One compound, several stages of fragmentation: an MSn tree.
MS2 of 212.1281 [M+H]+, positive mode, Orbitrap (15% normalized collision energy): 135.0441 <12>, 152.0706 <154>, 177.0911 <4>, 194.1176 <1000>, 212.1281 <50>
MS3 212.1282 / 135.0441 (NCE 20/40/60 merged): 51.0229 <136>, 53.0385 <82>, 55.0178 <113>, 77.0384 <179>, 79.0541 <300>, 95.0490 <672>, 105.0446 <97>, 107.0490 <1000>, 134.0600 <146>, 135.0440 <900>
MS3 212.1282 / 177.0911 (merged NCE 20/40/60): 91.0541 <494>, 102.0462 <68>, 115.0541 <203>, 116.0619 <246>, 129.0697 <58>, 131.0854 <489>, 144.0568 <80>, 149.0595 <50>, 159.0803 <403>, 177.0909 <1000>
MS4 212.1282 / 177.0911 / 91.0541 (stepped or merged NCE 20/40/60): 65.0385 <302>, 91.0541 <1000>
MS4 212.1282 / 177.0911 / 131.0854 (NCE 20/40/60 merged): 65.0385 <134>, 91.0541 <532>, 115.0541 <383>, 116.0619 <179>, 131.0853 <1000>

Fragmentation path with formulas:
C11H18NO3+, minus C3H11NO gives C8H7O2+
C11H18NO3+, minus H5NO gives C11H13O2+, minus C4H6O2 gives C7H7+
C11H18NO3+, minus H5NO gives C11H13O2+, minus CH2O2 gives C10H11+
{"formula": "C11H17NO3", "name": "Isoproterenol", "smiles": "CC(C)NCC(O)c1ccc(O)c(O)c1"}
